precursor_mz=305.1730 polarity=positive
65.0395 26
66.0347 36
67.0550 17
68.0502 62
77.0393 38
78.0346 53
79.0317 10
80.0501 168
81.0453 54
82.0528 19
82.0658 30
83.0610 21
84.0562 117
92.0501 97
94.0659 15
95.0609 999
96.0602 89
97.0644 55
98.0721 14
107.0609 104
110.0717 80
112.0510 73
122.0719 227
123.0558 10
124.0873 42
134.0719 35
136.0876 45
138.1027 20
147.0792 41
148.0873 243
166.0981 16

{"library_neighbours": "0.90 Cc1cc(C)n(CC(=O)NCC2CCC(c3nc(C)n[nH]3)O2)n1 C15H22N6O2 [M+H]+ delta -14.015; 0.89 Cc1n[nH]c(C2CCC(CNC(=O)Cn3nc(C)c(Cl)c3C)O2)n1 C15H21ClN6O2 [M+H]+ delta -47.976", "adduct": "[M+H]+", "neutral_mass": "304.1648", "candidate_formulas": "C9H23F3N6S (+0.1 ppm), C13H25ClN4O2 (-2.9 ppm), C14H20N6O2 (+3.1 ppm), C11H24ClF3N4 (+5.1 ppm); 23 CHNOPSFCl formulas within 10 ppm", "formula": "C14H20N6O2", "fragments": "148.0873 C8H10N3+, 122.0719 C6H8N3+, 110.0717 C5H8N3+, 107.0609 C6H7N2+, 95.0609 C5H7N2+, 92.0501 C6H6N+, 84.0562 C3H6N3+, 80.0501 C5H6N+", "smiles": "n1[nH]c(C2CCC(CNC(=O)Cn3nccc3C)O2)nc1C", "name": "N-{[(2R,5S)-5-(3-methyl-1H-1,2,4-triazol-5-yl)oxolan-2-yl]methyl}-2-(5-methyl-1H-pyrazol-1-yl)acetamide", "instrument": "Bruker timsTOF Pro 2", "collision_energy": "60 eV", "ccs": "173.4"}
